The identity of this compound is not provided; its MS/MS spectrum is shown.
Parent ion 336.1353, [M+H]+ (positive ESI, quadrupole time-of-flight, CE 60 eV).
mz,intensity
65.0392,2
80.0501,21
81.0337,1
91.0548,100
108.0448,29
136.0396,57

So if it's [M+H]+, the molecule itself is 336.1353 - 1.0073 = 335.1280 Da.
Against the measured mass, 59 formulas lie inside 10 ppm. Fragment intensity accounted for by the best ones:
C13H23Cl2N5O +0.2 ppm, 100%
C16H18FN3O4 -0.3 ppm, 100%
C12H17N9OS +1.0 ppm, 100%
C19H17N3O3 +3.1 ppm, 100%
Coverage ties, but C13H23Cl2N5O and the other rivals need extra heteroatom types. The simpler C19H17N3O3 is right (+3.1 ppm; RDBE 13).
Fragment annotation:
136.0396 C7H6NO2+, loss of C12H12N2O
108.0448 C6H6NO+, loss of C13H12N2O2
91.0548 C7H7+, loss of C12H11N3O3; benzyl/tropylium
80.0501 C5H6N+, loss of C14H12N2O3
The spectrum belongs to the C19H17N3O3 compound Cc1ccc(C(=O)Nc2cccn(Cc3ccccc3)c2=O)c(=O)[nH]1.
